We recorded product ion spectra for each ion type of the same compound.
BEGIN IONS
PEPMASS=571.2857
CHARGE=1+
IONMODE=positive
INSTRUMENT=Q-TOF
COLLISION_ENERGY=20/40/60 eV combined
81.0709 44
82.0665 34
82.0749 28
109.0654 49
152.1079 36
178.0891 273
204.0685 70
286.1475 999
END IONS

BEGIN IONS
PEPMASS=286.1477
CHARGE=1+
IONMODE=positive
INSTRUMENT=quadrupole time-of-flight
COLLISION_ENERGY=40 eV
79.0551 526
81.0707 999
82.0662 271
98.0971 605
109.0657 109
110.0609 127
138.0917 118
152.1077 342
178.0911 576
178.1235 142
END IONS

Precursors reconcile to 285.1392 from 571.2857 as [2M+H]+, 285.1404 from 286.1477 as [M+H]+.
- Based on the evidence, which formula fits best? C14H23NO3S
- Fragment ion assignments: from the [M+H]+ precursor, 178.0911 C7H16NO2S+; 152.1077 C9H14NO+; 98.0971 C6H12N+; 81.0707 C6H9+; 79.0551 C6H7+
- Can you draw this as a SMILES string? CS(=O)(=O)CC1CCN(C(=O)C2CC2C2CC2)CC1
